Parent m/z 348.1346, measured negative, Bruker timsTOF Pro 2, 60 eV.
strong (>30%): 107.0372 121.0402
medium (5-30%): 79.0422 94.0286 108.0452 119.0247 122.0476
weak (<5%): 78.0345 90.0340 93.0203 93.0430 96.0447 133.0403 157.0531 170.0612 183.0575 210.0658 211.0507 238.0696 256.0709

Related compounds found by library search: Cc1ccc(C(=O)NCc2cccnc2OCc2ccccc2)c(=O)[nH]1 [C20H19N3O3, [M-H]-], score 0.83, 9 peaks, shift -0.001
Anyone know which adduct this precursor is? [M-H]-
Which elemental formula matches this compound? C20H19N3O3
Structure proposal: c1cnc(OCc2ccccc2)cc1CNC(=O)c1ccc(C)[nH]c1=O
